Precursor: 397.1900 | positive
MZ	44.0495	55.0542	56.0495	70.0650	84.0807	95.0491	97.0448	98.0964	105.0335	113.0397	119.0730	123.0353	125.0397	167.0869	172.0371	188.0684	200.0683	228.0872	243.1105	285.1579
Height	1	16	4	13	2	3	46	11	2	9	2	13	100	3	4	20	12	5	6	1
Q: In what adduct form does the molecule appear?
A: [M+H]+
Q: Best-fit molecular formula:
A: C21H24F4N2O
Q: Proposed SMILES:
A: Fc1ccc(OCCCCN2CCN(c3cccc(C(F)(F)F)c3)CC2)cc1
Q: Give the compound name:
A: 1-[4-(4-fluorophenoxy)butyl]-4-[3-(trifluoromethyl)phenyl]piperazine
Q: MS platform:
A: Orbitrap ID-X
Q: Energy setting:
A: 60% (normalized)
